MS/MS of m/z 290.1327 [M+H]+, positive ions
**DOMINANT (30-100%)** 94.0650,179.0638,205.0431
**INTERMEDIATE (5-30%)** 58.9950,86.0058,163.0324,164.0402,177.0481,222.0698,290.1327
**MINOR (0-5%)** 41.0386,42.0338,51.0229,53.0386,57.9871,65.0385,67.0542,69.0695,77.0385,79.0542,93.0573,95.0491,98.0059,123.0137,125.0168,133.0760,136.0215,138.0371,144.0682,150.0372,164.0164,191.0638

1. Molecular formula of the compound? C15H19N3OS
2. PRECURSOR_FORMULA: C15H20N3OS+
3. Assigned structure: C1CCC1(C)NC(=O)c1cc(C)n(-c2nccs2)c1C
4. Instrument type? Orbitrap ID-X, MSn scans merged into one pseudo-MS2
5. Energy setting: stepped or merged NCE 20/30/40/60
